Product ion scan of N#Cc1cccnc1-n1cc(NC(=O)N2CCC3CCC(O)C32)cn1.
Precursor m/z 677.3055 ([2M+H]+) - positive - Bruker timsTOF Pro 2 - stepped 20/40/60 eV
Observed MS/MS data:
data = {110.097: 10, 126.092: 2, 154.087: 9, 212.058: 9, 321.146: 18, 339.157: 100}
CCS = 245.8
